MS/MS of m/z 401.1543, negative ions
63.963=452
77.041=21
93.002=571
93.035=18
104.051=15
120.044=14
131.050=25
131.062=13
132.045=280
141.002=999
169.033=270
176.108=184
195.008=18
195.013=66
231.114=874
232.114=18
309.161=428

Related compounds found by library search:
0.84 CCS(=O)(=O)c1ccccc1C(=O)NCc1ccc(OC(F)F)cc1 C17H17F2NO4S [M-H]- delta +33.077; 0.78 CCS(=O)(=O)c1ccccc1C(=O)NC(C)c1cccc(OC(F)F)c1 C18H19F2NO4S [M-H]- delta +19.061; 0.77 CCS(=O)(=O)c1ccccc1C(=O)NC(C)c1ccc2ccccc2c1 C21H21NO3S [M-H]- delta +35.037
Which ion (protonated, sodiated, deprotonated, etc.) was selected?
[M-H]-
Molecule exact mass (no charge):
402.1613
Which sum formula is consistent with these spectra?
C21H26N2O4S
Interpreted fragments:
231.114 C13H15N2O2-; 141.002 C6H5O2S-; 93.002 C2H5O2S-
Calc. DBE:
10
Structure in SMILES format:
CCC(C)NC(=O)c1ccc(CNC(=O)c2ccccc2S(=O)(=O)CC)cc1
Instrument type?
Bruker timsTOF Pro 2
Energy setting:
40 eV
CCS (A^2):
206.8
